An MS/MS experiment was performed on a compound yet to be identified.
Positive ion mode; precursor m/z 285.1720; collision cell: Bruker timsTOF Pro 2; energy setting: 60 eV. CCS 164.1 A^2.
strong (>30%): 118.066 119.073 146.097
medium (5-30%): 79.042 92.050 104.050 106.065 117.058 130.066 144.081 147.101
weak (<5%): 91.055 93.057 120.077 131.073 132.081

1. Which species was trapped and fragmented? [M+H]+
2. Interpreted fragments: 146.097 C10H12N+; 144.081 C10H10N+; 130.066 C9H8N+; 119.073 C8H9N+; 118.066 C8H8N+; 117.058 C8H7N+; 92.050 C6H6N+; 79.042 C5H5N+
3. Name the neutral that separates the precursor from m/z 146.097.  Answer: C6H9N3O
4. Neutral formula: C16H20N4O
5. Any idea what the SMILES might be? c1[nH]ncc1CCNC(=O)C1(c2cccnc2)CCCC1
